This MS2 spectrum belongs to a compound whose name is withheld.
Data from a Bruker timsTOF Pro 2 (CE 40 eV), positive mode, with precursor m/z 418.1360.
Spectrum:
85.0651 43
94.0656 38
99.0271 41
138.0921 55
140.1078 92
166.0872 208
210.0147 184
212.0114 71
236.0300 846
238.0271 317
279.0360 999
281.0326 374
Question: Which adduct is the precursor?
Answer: [M+H]+
Question: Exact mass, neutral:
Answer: 417.1278
Question: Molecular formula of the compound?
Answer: C21H24ClN3O2S
Question: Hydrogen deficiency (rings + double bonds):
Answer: 11
Question: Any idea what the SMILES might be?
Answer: c1(-c2ccc(Cl)cc2)nc(C)c(C(C)NC(=O)N(CC#C)CC2CCCO2)s1
Question: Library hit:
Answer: 1-{1-[2-(4-chlorophenyl)-4-methyl-1,3-thiazol-5-yl]ethyl}-3-[(oxolan-2-yl)methyl]-3-(prop-2-yn-1-yl)urea
